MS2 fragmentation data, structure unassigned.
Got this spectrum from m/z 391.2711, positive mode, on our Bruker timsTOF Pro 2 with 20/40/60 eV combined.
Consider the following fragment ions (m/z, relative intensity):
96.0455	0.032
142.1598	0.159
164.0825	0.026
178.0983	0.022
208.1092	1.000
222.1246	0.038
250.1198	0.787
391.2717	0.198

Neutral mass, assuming [M+H]+: 391.2711 - 1.0073 = 390.2638 Da.
Q: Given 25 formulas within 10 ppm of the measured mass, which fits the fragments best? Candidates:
C18H35FN4O4 -1.1 ppm, 100%
C21H34N4O3 +1.9 ppm, 100%
C19H39N2O4P -2.4 ppm, 100%
Coverage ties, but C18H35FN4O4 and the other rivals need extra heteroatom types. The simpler C21H34N4O3 is right (+1.9 ppm; RDBE 7).
The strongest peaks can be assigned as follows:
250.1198 C12H16N3O3+, loss of C9H19N
222.1246 C11H16N3O2+, loss of C10H19NO
208.1092 C10H14N3O2+, loss of C11H21NO
142.1598 C9H20N+, loss of C12H15N3O3
96.0455 C5H6NO+, loss of C16H29N3O2
Which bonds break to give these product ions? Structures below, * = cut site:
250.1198 *C(=O)CCc1c(C)nc(N2CCOCC2)[nH]c1=O
222.1246 *CCc1c(C)nc(N2CCOCC2)[nH]c1=O
208.1092 *Cc1c(C)nc(N2CCOCC2)[nH]c1=O
142.1598 *N1CCCC(C)(CCC)C1
Taken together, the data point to n1c(N2CCOCC2)[nH]c(=O)c(CCC(=O)N2CCCC(C)(CCC)C2)c1C (C21H34N4O3).
